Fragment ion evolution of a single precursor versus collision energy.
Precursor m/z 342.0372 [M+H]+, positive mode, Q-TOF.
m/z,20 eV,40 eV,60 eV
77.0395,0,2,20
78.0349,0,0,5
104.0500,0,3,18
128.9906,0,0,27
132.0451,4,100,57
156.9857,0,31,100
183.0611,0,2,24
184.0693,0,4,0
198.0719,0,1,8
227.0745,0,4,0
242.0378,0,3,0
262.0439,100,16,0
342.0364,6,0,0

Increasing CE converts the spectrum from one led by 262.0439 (C14H10ClFNO+) to one led by 156.9857 (C7H3ClFO+).
1. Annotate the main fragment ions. 262.0439 C14H10ClFNO+; 156.9857 C7H3ClFO+; 128.9906 C6H3ClF+; 104.0500 C7H6N+
2. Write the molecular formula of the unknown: C15H13ClFNO3S
3. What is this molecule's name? 4-chloro-2-fluoro-N-[3-(methanesulfonylmethyl)phenyl]benzamide
4. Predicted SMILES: c1c(CS(C)(=O)=O)cccc1NC(=O)c1ccc(Cl)cc1F
